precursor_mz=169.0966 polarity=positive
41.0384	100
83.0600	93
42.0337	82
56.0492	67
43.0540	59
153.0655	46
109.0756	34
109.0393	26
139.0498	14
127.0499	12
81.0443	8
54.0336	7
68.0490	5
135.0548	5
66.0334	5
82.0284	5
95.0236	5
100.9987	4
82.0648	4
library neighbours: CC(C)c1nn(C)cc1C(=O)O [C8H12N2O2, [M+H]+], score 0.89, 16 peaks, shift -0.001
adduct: [M+H]+
candidate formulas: C8H12N2O2 (-3.3 ppm)
formula: C8H12N2O2
precursor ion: C8H13N2O2+
groups: carboxylic acid, pyrazole
smiles: CC(C)c1cc(C(=O)O)n(C)n1
instrument: Orbitrap ID-X
collision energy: NCE 60%
